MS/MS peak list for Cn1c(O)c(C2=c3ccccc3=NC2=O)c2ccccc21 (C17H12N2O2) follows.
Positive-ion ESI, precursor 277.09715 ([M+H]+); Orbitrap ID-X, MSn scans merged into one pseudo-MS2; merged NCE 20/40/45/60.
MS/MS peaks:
277.09708 : 99% "C17H13N2O2+",
259.08589 : 5% "C17H11N2O+",
249.10191 : 16% "C16H13N2O+",
234.09112 : 8% "C16H12NO+",
234.07867 : 52% "C15H10N2O+",
233.10718 : 76% "C16H13N2+",
231.09158 : 5% "C16H11N2+",
220.07552 : 4%,
219.06778 : 6% "C15H9NO+",
218.08378 : 100% "C15H10N2+",
217.07598 : 14% "C15H9N2+",
206.08378 : 10% "C14H10N2+",
205.07598 : 15% "C14H9N2+",
204.08069 : 5%,
192.06813 : 5%,
190.06503 : 17%,
167.07291 : 9%,
165.06963 : 4%,
132.04418 : 15% "C8H6NO+",
104.04930 : 7% "C7H6N+"
